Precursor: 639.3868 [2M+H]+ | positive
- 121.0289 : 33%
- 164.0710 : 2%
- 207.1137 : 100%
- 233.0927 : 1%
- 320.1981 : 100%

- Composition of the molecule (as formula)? C17H25N3O3
- Predicted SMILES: CC(C)(C)CNC(=O)N1CCN(C(=O)c2cccc(O)c2)CC1
- Instrument: Bruker timsTOF Pro 2
- Which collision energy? 20/40/60 eV combined
- CCS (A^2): 240.0
